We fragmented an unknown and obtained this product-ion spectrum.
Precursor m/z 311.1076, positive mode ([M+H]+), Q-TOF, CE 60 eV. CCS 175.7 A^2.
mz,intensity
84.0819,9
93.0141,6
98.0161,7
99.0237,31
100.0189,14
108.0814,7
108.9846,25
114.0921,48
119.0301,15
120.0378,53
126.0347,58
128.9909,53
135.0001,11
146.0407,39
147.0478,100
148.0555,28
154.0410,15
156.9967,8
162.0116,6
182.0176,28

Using [M+H]+, the arithmetic 311.1076 - 1.0073 gives 310.1003 Da for M.
Elemental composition C14H16ClFN4O (+2.1 ppm, RDBE 8), picked from 53 formulas within 10 ppm.
Interpreting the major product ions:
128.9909 C6H3ClF+, loss of C8H14N4O
114.0921 C6H12NO+, loss of C8H5ClFN3
93.0141 C6H2F+, loss of C8H15ClN4O
84.0819 C5H10N+, loss of C9H7ClFN3O
These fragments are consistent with (1-{[1-(3-chloro-5-fluorophenyl)-1H-1,2,3-triazol-4-yl]methyl}pyrrolidin-2-yl)methanol, C14H16ClFN4O (OCC1CCCN1Cc1cn(-c2cc(F)cc(Cl)c2)nn1).
